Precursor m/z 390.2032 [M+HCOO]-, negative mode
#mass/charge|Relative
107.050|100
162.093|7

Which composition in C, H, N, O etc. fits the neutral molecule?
C19H27N3O3
Top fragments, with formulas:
162.093 C10H12NO-, 107.050 C7H7O-
Calc. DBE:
8
Can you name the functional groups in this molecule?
urea, benzene ring
Please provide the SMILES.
Cc1cccc(OC(C)CNC(=O)NC(C)Cc2c(C)noc2C)c1
Compound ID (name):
3-[1-(3,5-dimethyl-1,2-oxazol-4-yl)propan-2-yl]-1-[2-(3-methylphenoxy)propyl]urea
Instrument:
Bruker timsTOF Pro 2
Which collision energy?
40 eV
CCS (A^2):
198.1
